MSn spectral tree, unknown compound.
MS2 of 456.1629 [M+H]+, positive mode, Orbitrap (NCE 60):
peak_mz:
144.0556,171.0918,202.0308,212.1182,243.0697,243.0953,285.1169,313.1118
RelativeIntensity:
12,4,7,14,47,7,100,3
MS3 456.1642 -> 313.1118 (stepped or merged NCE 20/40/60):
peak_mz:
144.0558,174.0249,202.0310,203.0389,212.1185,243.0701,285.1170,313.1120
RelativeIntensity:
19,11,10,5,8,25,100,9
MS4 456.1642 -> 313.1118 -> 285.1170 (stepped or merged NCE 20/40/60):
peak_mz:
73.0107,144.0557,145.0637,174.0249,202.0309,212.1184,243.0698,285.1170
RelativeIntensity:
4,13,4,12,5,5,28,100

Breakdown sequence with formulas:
C21H26N7OS2+ -(C5H9N3S)-> C16H17N4OS+ -(CO)-> C15H17N4S+
formula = C21H25N7OS2
smiles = CCCc1nnc(NC(=O)C(CC)Sc2nnc3c4ccccc4n(CCC)c3n2)s1
